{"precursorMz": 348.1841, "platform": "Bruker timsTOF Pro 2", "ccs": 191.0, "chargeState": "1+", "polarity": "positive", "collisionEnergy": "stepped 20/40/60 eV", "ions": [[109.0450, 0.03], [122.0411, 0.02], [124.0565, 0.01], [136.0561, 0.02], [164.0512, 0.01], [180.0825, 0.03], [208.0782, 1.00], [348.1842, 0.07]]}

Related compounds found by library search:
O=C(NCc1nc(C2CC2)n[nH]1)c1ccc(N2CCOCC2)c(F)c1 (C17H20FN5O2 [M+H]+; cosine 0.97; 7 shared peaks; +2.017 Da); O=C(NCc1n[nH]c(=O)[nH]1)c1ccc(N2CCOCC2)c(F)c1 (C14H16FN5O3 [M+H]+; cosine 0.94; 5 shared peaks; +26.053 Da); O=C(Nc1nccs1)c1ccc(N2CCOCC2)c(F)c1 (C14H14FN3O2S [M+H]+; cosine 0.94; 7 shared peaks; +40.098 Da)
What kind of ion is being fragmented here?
[M+H]+
Which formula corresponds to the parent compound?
C17H22FN5O2
How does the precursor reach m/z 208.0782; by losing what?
C6H12N4
Degrees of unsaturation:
9
Structure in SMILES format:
CC(C)n1ncnc1CNC(=O)c1ccc(N2CCOCC2)c(F)c1
